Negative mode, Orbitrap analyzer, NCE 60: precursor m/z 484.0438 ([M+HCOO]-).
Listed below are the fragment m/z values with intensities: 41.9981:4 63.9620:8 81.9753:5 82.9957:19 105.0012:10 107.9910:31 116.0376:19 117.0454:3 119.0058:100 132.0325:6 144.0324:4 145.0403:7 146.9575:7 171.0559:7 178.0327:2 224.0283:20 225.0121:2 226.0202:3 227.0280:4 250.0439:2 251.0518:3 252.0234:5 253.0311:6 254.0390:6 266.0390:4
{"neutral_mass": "439.0472", "formula": "C18H15F2N3O4S2", "fragments": "119.0058 C3HF2N2O-; 116.0376 C7H4N2-; 107.9910 C5H2NS-; 105.0012 C3H5O2S-; 82.9957 C4H3S-", "smiles": "CC1CC(NC(=O)c2ccc(-c3noc(C(F)F)n3)cc2)c2ccsc2S1(=O)=O"}
